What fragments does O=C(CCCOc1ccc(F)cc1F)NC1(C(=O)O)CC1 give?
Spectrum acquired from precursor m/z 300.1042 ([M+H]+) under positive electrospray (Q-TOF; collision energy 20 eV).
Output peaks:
{102.0558, 13} [C4H8NO2+]
{124.0760, 8} [C7H10NO+]
{157.0467, 15} [C8H7F2O+]
{170.0825, 11}
{199.0575, 100} [C10H9F2O2+]
{254.0989, 23} [C13H14F2NO2+]
{282.0939, 12} [C14H14F2NO3+]
